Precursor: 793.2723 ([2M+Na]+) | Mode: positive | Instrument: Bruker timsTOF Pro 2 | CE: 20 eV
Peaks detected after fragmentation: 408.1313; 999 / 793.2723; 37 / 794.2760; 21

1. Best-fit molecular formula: C18H19F4N3O2
